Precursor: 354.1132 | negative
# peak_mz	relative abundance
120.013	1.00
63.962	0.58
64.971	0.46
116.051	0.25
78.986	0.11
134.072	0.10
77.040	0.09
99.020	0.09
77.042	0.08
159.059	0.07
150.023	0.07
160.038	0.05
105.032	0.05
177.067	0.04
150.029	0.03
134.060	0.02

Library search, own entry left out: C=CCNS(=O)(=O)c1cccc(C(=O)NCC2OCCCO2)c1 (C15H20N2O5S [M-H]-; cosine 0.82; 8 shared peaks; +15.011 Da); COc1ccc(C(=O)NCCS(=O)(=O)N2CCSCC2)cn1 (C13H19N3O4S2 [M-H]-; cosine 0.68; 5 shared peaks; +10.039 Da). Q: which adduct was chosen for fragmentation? [M-H]-. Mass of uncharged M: 355.1202. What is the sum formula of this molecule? C15H21N3O5S. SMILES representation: O=C(CNC(=O)c1ccccc1)NCCS(=O)(=O)N1CCOCC1. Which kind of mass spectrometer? Bruker timsTOF Pro 2. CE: 60 eV. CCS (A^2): 179.3.
